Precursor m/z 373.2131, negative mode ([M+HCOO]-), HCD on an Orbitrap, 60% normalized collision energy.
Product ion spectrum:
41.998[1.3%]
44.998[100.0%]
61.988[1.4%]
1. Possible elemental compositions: C20H28N2O2 (-0.6 ppm), C10H26F2N8O2 (+0.7 ppm), C12H30ClFN6O (-1.4 ppm), C15H29ClN6 (+2.1 ppm), C15H28F4N2O (+3.4 ppm); 11 CHNOPSFCl formulas within 5 ppm
2. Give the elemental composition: C20H28N2O2
3. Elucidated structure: Cc1ccc(CN2CC(C(=O)NC3CCCCCC3)CC2=O)cc1
